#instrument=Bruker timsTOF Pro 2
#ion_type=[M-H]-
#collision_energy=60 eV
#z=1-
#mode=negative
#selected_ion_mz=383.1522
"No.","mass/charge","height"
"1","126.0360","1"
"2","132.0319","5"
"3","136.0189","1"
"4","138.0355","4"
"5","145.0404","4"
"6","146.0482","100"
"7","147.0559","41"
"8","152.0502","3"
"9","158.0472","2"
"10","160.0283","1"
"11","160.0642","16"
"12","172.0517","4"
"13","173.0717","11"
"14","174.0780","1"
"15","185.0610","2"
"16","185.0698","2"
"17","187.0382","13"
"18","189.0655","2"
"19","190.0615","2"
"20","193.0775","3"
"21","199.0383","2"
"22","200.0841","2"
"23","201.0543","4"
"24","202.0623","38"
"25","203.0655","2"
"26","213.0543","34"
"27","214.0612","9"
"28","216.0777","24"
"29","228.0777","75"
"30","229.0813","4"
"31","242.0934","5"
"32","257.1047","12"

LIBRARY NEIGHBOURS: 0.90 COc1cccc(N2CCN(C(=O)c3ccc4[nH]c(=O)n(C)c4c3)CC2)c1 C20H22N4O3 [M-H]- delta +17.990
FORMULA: C20H21FN4O3
SMILES: COc1cc(F)ccc1N1CCN(C(=O)c2ccc3[nH]c(=O)n(C)c3c2)CC1
